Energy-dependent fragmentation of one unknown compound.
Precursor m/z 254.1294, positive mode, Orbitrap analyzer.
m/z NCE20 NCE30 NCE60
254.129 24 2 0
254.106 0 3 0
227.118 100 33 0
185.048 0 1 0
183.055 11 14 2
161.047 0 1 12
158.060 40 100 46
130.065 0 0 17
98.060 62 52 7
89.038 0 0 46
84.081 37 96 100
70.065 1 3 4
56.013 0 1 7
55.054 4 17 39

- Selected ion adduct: [M+H]+
- Interpreted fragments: 227.118 C14H15N2O+, 183.055 C11H7N2O+, 158.060 C10H8NO+, 130.065 C9H8N+, 98.060 C5H8NO+, 55.054 C4H7+
- Composition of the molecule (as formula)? C15H15N3O
- Enter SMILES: N#CCn1c(C(=O)N2CCCC2)cc2ccccc21
